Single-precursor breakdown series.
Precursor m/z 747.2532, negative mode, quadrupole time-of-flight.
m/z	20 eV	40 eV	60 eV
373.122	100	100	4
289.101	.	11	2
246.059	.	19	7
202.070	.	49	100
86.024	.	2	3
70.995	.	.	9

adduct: [2M-H]-
formula: C19H22N2O4S
smiles: CCc1ccc(-c2nc(C)c(C(=O)N3CCOC(CC(=O)O)C3)s2)cc1
name: 2-{4-[2-(4-ethylphenyl)-4-methyl-1,3-thiazole-5-carbonyl]morpholin-2-yl}acetic acid
